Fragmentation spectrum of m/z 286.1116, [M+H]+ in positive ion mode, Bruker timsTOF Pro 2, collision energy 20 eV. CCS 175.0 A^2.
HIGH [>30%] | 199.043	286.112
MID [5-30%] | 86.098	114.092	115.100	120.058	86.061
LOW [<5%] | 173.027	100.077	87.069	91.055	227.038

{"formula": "C13H19NO4S", "smiles": "CCCNC(=O)C(C)Oc1ccc(S(C)(=O)=O)cc1"}
